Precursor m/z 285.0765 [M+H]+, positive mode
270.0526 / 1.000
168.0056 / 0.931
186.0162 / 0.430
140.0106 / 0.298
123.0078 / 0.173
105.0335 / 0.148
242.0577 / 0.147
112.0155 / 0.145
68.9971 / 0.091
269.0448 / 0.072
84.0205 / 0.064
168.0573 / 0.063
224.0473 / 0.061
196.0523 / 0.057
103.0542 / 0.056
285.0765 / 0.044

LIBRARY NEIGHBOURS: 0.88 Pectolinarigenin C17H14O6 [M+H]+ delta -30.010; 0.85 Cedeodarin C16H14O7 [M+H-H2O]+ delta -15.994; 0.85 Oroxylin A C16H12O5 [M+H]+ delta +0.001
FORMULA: C16H12O5
FRAGMENTS: 270.0526 C15H10O5+; 269.0448 C15H9O5+; 242.0577 C14H10O4+; 224.0473 C14H8O3+
RDBE: 11
NP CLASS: Shikimates and Phenylpropanoids > Flavonoids > Flavones
GROUPS: phenol; methoxy; benzene ring
NAME: Negletein
SMILES: c1ccccc1-c1cc(=O)c2c(O)c(O)c(OC)cc2o1
REPORTED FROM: Desmos cochinchinensis, Desmos dumosus, among others
INSTRUMENT: Orbitrap ID-X
COLLISION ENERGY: NCE 60
